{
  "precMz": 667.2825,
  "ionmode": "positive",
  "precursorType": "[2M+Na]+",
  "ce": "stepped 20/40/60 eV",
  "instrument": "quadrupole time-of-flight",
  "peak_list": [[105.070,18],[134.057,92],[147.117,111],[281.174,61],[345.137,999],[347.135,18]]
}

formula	C15H22N4O2S
fragments	147.117 C11H15+
smiles	CC(C)Cc1ccc(CS(=O)(=O)C(C)c2nnnn2C)cc1
